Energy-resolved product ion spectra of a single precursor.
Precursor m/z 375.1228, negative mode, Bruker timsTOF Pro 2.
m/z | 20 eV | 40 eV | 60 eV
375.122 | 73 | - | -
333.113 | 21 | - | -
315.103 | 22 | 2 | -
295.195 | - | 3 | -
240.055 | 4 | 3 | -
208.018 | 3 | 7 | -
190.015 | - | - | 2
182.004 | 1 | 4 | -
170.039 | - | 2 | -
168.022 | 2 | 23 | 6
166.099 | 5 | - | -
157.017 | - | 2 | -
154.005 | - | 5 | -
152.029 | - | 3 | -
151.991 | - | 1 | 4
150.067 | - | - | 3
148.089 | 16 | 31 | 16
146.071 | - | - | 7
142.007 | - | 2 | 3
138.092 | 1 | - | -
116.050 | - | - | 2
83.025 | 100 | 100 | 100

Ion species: [M-H]-. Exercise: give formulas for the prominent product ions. 333.113 C16H18ClN4O2-; 315.103 C16H16ClN4O-; 168.022 C8H7ClNO-; 148.089 C8H10N3-; 83.025 C3H3N2O-. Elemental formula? C18H21ClN4O3. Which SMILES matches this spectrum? Cc1nc(C2(NC(=O)CN3CCOc4ccc(Cl)cc43)CCCC2)no1.
